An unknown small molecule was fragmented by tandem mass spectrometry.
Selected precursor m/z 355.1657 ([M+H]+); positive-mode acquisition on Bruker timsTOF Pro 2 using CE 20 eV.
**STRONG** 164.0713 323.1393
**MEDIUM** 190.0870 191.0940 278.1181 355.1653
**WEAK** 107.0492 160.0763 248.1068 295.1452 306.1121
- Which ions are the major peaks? 323.1393 C19H19N2O3+, 278.1181 C18H16NO2+, 191.0940 C11H13NO2+, 190.0870 C11H12NO2+, 164.0713 C9H10NO2+
- Losses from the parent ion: CH4O (methanol) to 323.1393
- Chemical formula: C20H22N2O4
- What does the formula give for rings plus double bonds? 11
- What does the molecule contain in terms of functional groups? ester; amide; methoxy; aniline nitrogen; benzene ring
- Compound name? methyl 1-{[3-(carbamoylmethoxy)phenyl]methyl}-1,2,3,4-tetrahydroquinoline-5-carboxylate
- Connectivity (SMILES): COC(=O)c1cccc2c1CCCN2Cc1cccc(OCC(N)=O)c1
